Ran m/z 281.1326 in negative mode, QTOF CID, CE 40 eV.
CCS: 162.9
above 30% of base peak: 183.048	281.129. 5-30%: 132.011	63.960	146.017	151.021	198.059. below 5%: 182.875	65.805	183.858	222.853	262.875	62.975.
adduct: [M-H]-
formula: C14H22N2O2S
name: N-(2-amino-1-cyclopropylethyl)-2-(propan-2-yl)benzene-1-sulfonamide
smiles: CC(C)c1ccccc1S(=O)(=O)NC(CN)C1CC1
